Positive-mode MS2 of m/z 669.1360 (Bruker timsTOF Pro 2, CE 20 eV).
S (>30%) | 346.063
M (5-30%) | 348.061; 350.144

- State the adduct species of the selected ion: [2M+Na]+
- State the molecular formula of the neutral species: C17H13N3O2S
- Sum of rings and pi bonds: 13
